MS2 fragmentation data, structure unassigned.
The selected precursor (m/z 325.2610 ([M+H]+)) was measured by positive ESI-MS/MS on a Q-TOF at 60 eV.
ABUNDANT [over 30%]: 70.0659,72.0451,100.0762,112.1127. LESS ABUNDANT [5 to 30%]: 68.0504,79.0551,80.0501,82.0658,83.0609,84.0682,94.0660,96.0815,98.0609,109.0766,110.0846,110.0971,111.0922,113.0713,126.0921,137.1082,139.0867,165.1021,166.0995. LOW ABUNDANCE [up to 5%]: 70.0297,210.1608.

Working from [M+H]+: M = 325.2610 - 1.0073 = 324.2537 Da.
Candidates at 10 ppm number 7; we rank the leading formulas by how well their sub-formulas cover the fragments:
C17H32N4O2 +3.7 ppm, 100%
C10H29FN10O +8.4 ppm, 68%
C22H32N2 -8.7 ppm, 53%
C12H30F2N8 -7.5 ppm, 37%
Given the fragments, C17H32N4O2 is the most plausible formula (+3.7 ppm; RDBE 4).
Main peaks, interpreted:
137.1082 C8H13N2+, loss of C9H20N2O2
126.0921 C7H12NO+, loss of C10H21N3O
112.1127 C7H14N+, loss of C10H19N3O2
110.0846 C6H10N2+, loss of C11H23N2O2
100.0762 C5H10NO+, loss of C12H23N3O
98.0609 C5H8NO+, loss of C12H25N3O
84.0682 C4H8N2+, loss of C13H25N2O2
72.0451 C3H6NO+, loss of C14H27N3O
70.0659 C4H8N+, loss of C13H25N3O2
So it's C1CN(C(=O)N(CC)CC)CCN1C1CCCN(C(C)C)C1=O, which fits C17H32N4O2.
